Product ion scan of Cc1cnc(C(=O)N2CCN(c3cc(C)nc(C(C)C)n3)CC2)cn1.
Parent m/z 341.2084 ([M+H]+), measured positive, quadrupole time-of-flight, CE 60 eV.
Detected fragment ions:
big peaks [>30%]: 93.0454
mid-size peaks [5-30%]: 66.0342 / 109.0766 / 120.0566 / 121.0402 / 135.0928 / 160.0878 / 162.1032 / 178.1350 / 190.0983
small peaks [<5%]: 136.0995 / 164.1187
Collision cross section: 191.8
